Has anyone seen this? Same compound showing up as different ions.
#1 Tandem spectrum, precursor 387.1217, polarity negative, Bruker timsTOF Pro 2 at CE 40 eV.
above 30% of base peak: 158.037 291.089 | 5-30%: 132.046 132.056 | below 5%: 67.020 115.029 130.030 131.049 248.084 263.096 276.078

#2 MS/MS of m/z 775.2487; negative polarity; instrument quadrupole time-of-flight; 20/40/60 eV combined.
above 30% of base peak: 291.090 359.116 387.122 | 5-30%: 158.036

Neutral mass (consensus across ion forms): 388.1290 from 387.1217 as [M-H]-, 388.1280 from 775.2487 as [2M-H]-
What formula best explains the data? C20H16N6O3. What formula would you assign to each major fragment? from the [2M-H]- precursor, 387.122 C20H15N6O3-. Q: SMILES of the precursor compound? Cc1ccc(C(=O)Nc2cccc(-n3cnnn3)c2)cc1NC(=O)c1ccco1. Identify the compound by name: N-(2-methyl-5-{[3-(1H-1,2,3,4-tetrazol-1-yl)phenyl]carbamoyl}phenyl)furan-2-carboxamide.
